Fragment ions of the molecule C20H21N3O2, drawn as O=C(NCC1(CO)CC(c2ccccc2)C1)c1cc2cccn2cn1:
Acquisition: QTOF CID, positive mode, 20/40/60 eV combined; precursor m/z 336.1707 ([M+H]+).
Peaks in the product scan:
90.035 = 0.12 | 91.055 = 0.08 | 117.046 = 0.87 | 129.071 = 0.24 | 145.040 = 1.00 | 157.102 = 0.18 | 162.067 = 0.19 | 336.172 = 0.14
Collision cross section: 185.8
